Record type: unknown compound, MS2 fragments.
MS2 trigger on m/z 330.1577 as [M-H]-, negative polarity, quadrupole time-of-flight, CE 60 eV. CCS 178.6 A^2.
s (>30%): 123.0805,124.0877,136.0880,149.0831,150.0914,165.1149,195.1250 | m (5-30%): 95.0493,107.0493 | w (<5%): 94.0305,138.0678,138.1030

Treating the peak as [M-H]- leaves a neutral of 330.1577 + 1.0073 = 331.1650 Da.
Elemental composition C16H21N5O3 (+1.6 ppm, RDBE 9), picked from 35 formulas within 10 ppm.
Top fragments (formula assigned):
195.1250 C9H15N4O-, loss of C7H5NO2
165.1149 C8H13N4-, loss of C8H7NO3
149.0831 C7H9N4-, loss of C9H11NO3
138.1030 C7H12N3-, loss of C9H8N2O3
138.0678 C6H8N3O-, loss of C10H12N2O2
136.0880 C7H10N3-, loss of C9H10N2O3
124.0877 C6H10N3-, loss of C10H10N2O3
Matched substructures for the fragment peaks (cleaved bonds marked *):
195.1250 *N1CCOC(c2nc(CCC)n[nH]2)C1
138.1030 *CC(*)c1nc(CCC)n[nH]1
138.0678 *OC(*)c1nc(CCC)n[nH]1
136.0880 *CC(*)c1nc(CCC)n[nH]1
The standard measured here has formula C16H21N5O3 and structure CCCc1n[nH]c(C2CN(C(=O)Cn3ccccc3=O)CCO2)n1.
